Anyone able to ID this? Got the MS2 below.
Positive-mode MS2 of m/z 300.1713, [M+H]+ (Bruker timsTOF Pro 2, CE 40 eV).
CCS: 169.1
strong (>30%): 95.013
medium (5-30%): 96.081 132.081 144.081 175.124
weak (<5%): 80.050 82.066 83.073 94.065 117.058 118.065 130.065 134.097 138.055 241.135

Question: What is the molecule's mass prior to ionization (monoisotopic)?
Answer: 299.1634
Question: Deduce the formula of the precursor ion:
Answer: C17H22N3O2+
Question: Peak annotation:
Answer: 132.081 C9H10N+, 96.081 C6H10N+, 95.013 C5H3O2+
Question: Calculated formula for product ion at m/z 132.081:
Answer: C9H10N+
Question: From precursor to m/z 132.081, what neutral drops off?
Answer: C8H12N2O2
Question: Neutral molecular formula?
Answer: C17H21N3O2
Question: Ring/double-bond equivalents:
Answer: 9
Question: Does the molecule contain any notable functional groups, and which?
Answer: amide, tertiary amine, pyridine, pyrrolidine, furan
Question: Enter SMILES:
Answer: CN(CC1CCN(C)C1c1cccnc1)C(=O)c1ccoc1
Question: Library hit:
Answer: N-methyl-N-{[(2R,3S)-1-methyl-2-(pyridin-3-yl)pyrrolidin-3-yl]methyl}furan-3-carboxamide
